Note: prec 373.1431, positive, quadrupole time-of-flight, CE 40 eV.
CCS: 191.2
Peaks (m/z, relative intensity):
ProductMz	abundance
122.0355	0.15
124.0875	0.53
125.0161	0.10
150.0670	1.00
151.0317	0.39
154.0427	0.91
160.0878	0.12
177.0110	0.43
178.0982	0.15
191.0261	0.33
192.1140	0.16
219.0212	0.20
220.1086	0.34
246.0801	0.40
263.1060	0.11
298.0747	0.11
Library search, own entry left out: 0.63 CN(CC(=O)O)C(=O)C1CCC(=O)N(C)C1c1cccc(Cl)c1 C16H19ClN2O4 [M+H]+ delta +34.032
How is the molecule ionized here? [M+H]+
Neutral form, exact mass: 372.1353
What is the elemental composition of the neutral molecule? C19H21ClN4O2
Interpreted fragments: 246.0801 C13H13ClN3+; 177.0110 C10H6ClO+; 154.0427 C8H9ClN+; 150.0670 C7H8N3O+; 124.0875 C6H10N3+
What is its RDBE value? 11
Enter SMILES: CN1C(=O)CCC(C(=O)Nc2cc3n(n2)CCC3)C1c1cccc(Cl)c1
